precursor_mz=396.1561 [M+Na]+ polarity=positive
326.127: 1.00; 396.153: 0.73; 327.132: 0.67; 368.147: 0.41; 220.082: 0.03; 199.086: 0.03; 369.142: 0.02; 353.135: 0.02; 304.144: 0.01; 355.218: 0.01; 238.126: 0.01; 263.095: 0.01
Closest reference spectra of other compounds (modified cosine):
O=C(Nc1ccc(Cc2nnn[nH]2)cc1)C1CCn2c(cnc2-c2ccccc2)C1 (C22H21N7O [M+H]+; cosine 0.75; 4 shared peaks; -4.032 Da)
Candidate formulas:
C14H24ClF4N5 (+3.3 ppm), C20H19N7O (+4.7 ppm), C12H29ClN5O4P (+6.2 ppm), C19H29ClFNOS (+7.1 ppm); 71 CHNOPSFCl formulas within 10 ppm
What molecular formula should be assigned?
C20H19N7O
What's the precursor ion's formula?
C20H19N7NaO+
Can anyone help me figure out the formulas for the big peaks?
326.127 C19H17N3NaO+
Compound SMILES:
Cc1ccc(-n2nc(C(=O)NC(c3ccccc3)c3nnn[nH]3)cc2C)cc1
Putative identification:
5-methyl-1-(4-methylphenyl)-N-[phenyl(1H-1,2,3,4-tetrazol-5-yl)methyl]-1H-pyrazole-3-carboxamide
Which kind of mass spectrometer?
Bruker timsTOF Pro 2
Collision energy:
20 eV
Collision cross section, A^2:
207.5
